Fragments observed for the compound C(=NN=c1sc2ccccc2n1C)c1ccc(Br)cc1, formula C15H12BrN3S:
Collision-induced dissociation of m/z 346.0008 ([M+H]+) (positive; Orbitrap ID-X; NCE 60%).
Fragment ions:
m/z	abundance	assignment
136.0214	999
164.0402	809	C8H8N2S+
122.0182	390
163.0325	134	C8H7N2S+
124.0213	82
137.0292	80
131.0602	73
121.0105	51
60.9978	36
165.0481	22	C8H9N2S+
150.0246	21	C7H6N2S+
104.0492	21	C7H6N+
168.9646	20
